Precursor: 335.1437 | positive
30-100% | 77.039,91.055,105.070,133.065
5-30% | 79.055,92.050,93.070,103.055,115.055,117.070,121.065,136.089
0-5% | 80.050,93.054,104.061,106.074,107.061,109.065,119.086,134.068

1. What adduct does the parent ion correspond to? [M+H]+
2. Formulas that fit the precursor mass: C13H25ClF2O5 (+1.7 ppm), C17H22N2O3S (+3.9 ppm), C10H25ClFN4O3P (+8.2 ppm); 60 CHNOPSFCl formulas within 10 ppm
3. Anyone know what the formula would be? C17H22N2O3S
4. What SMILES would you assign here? COc1cc(C)c(C(C)C)cc1S(=O)(=O)NCc1ccccn1
5. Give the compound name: 2-methoxy-4-methyl-5-(propan-2-yl)-N-[(pyridin-2-yl)methyl]benzene-1-sulfonamide
6. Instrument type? Bruker timsTOF Pro 2
7. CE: 60 eV
8. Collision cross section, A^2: 183.0
